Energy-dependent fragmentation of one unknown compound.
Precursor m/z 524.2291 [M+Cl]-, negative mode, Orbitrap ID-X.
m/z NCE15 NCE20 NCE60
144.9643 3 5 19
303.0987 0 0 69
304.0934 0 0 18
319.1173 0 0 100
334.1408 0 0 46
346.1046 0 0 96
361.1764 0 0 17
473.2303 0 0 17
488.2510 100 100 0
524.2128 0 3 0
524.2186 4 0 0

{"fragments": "488.2510 C25H30N9O2-, 473.2303 C24H27N9O2-, 346.1046 C17H12N7O2-, 334.1408 C17H16N7O-, 303.0987 C16H11N6O-", "formula": "C25H31N9O2", "smiles": "COc1nn(C)cc1Nc1nccc(-c2c[nH]c3c(NC(=O)C(C)N4CCN(C)CC4)cccc23)n1", "name": "golidocitinib"}
